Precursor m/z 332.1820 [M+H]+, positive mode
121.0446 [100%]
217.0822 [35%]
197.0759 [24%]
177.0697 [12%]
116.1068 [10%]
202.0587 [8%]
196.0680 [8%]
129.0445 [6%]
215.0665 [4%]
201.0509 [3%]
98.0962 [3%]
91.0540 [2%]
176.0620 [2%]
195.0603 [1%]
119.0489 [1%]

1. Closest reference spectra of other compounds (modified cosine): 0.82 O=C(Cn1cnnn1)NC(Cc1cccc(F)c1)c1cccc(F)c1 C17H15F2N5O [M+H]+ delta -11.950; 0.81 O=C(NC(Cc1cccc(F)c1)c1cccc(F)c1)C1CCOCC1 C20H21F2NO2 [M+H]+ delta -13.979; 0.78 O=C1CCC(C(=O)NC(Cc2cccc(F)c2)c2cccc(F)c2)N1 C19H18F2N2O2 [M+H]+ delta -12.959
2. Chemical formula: C20H23F2NO
3. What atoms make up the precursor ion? C20H24F2NO+
4. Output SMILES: CC(OCCN1CCCC1)(c1ccc(F)cc1)c1ccc(F)cc1
5. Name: 1-{2-[1,1-bis(4-fluorophenyl)ethoxy]ethyl}pyrrolidine
6. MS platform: Orbitrap ID-X
7. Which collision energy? NCE 60
